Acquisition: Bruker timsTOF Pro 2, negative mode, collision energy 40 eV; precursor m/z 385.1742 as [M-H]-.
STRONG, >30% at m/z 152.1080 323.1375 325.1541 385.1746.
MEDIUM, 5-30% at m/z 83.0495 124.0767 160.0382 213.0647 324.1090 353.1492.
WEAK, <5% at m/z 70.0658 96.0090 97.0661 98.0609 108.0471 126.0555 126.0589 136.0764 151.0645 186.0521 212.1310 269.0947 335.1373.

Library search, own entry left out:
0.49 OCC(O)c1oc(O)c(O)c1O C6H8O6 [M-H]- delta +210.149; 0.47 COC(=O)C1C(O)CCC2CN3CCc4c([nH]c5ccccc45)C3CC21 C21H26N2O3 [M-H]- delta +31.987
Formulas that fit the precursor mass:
C19H25F3N2O3 (-0.6 ppm), C14H29ClF2N6S (-4.2 ppm), C17H22F4N6 (-7.1 ppm), C16H29F3N2O3S (-9.4 ppm), C18H27FN2O6 (-9.9 ppm); 87 CHNOPSFCl formulas within 10 ppm
What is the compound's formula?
C19H25F3N2O3
Precursor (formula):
C19H24F3N2O3-
Top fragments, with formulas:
353.1492 C18H20F3N2O2-, 325.1541 C17H20F3N2O-, 324.1090 C16H15F3N2O2-, 323.1375 C17H18F3N2O-, 213.0647 C10H8F3N2-, 160.0382 C7H5F3N-, 152.1080 C9H14NO-, 83.0495 C5H7O-
Write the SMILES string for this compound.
COC1(C(=O)NC2CCN(c3cccc(C(F)(F)F)c3)CC2)CCOCC1
Give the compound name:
4-methoxy-N-{1-[3-(trifluoromethyl)phenyl]piperidin-4-yl}oxane-4-carboxamide
